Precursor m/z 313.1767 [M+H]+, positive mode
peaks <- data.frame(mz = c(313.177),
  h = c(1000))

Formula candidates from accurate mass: C15H30ClFOS (+1.4 ppm), C16H20N6O (-1.4 ppm), C8H22ClFN10 (-2.3 ppm), C13H29O6P (-2.4 ppm), C13H29FN2OS2 (-3.6 ppm); 14 CHNOPSFCl formulas within 5 ppm
What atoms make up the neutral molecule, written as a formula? C16H20N6O
MS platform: Orbitrap ID-X
Which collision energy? NCE 20%
